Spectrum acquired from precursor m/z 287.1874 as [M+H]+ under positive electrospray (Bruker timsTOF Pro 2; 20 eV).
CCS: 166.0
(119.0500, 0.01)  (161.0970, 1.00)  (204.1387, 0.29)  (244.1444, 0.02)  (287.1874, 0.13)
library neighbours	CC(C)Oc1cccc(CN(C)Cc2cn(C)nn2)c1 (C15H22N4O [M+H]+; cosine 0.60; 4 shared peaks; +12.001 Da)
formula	C16H22N4O
fragments	204.1387 C13H18NO+, 161.0970 C11H13O+
groups	tertiary amine; benzene ring
smiles	CN(Cc1cccc2c1OC(C)(C)C2)Cc1nncn1C
name	[(2,2-dimethyl-2,3-dihydro-1-benzofuran-7-yl)methyl](methyl)[(4-methyl-4H-1,2,4-triazol-3-yl)methyl]amine
